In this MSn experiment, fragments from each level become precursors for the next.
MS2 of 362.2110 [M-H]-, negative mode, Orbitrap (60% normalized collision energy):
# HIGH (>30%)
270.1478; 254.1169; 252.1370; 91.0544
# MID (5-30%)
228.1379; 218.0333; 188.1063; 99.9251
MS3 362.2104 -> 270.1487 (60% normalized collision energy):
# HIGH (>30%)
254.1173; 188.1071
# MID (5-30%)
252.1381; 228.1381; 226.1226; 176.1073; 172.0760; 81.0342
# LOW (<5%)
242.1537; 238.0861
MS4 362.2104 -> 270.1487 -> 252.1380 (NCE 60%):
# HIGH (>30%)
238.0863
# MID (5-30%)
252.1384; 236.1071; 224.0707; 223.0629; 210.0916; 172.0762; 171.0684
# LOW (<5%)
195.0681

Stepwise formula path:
C24H28NO2- -(C7H8)-> C17H20NO2- -(H2O)-> C17H18NO-
Which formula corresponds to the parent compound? C24H29NO2. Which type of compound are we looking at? Organoheterocyclic compounds > Quinolines and derivatives > Benzoquinolines. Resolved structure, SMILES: CC1(C)CC(=O)C2=C(C1)NC1=C(C(=O)CC(C)(C)C1)C2Cc1ccccc1.
